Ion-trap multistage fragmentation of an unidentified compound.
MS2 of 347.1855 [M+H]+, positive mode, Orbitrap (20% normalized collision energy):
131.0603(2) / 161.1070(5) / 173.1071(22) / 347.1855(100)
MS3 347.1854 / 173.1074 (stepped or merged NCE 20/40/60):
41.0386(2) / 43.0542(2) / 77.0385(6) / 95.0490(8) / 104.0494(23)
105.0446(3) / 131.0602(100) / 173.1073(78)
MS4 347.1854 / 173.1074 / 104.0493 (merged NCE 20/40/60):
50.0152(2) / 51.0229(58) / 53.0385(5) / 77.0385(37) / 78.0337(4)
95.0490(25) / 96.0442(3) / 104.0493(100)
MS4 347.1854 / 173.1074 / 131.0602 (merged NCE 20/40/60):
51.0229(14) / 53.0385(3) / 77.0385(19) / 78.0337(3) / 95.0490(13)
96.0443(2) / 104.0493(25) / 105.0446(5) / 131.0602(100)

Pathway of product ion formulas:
C21H23N4O+, minus C10H10N2O gives C11H13N2+, minus C3H6 gives C8H7N2+
Identify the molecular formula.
C21H22N4O
Tentative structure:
CC(C)n1cnc2cc(CNC(=O)Cc3c[nH]c4ccccc34)ccc21
Give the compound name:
2-(1H-INDOL-3-YL)-N-{[1-(PROPAN-2-YL)-1H-1,3-BENZODIAZOL-5-YL]METHYL}ACETAMIDE
